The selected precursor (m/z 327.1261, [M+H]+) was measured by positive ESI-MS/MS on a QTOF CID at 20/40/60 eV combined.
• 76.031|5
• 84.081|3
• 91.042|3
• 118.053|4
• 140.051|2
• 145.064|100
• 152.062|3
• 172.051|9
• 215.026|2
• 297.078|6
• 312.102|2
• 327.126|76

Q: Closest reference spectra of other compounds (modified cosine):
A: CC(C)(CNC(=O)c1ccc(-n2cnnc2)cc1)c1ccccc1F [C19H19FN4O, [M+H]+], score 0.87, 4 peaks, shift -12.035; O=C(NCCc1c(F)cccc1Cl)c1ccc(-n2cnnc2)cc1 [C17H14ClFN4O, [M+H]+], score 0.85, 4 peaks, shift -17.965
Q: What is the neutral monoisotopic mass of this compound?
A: 326.1179
Q: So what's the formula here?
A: C17H15FN4O2
Q: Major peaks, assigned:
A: 297.078 C15H10FN4O2+, 172.051 C9H6N3O+
Q: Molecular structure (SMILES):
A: COc1ccc(N(C)C(=O)c2ccc(-n3cnnc3)cc2)cc1F
